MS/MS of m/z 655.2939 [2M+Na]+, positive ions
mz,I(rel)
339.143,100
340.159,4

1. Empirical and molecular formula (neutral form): C16H20N4O3
2. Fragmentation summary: 339.143 C16H20N4NaO3+
3. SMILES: COc1nc(C)ccc1C(=O)NC1CCOC1c1ccnn1C
4. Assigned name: 2-methoxy-6-methyl-N-[(2S,3S)-2-(1-methyl-1H-pyrazol-5-yl)oxolan-3-yl]pyridine-3-carboxamide
5. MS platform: Bruker timsTOF Pro 2
6. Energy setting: stepped 20/40/60 eV
7. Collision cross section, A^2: 247.6
